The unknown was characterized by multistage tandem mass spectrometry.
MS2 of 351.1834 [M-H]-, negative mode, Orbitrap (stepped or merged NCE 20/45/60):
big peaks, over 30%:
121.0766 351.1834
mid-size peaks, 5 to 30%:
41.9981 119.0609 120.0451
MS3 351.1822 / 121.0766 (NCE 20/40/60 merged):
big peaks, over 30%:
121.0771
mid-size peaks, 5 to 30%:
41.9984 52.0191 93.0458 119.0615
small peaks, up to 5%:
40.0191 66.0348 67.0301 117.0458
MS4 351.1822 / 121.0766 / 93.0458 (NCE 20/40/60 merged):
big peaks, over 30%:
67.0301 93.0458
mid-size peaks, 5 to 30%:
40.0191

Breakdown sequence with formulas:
C20H23N4O2-, minus C13H14N2O2 gives C7H9N2-, minus C2H4 gives C5H5N2-
Q: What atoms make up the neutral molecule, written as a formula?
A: C20H24N4O2
Q: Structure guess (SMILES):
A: O=C(NC1CCCN(C(=O)c2ccccc2)C1)c1n[nH]c2c1CCCC2
